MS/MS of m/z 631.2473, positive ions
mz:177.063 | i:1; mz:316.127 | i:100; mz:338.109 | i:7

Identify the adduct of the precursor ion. [2M+H]+
Mass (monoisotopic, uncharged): 315.1195
From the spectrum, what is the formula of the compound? C14H16F3N3O2
Assigned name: 1-ethyl-5-oxo-N-(pyridin-2-yl)-N-(2,2,2-trifluoroethyl)pyrrolidine-3-carboxamide
Q: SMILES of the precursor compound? c1cccc(N(CC(F)(F)F)C(=O)C2CC(=O)N(CC)C2)n1
MS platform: Bruker timsTOF Pro 2
Energy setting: 20 eV
CCS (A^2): 240.2
